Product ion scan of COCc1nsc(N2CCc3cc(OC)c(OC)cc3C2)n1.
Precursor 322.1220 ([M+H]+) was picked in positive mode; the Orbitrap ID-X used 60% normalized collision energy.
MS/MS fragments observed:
{mass_to_charge=192.101, y=10 | mass_to_charge=191.094, y=100 | mass_to_charge=190.086, y=55 | mass_to_charge=177.078, y=5 | mass_to_charge=176.070, y=94 | mass_to_charge=164.083, y=9 | mass_to_charge=160.075, y=5 | mass_to_charge=148.075, y=9 | mass_to_charge=147.067, y=3 | mass_to_charge=146.072, y=2 | mass_to_charge=121.064, y=3 | mass_to_charge=71.990, y=3}
